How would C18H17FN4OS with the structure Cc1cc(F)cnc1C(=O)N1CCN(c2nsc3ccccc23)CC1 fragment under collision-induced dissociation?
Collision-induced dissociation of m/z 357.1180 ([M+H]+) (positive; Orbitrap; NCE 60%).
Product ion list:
83.029 : 37, 110.040 : 78, 128.050 : 1000, 137.051 : 89, 156.045 : 123
177.048 : 50, 181.077 : 51
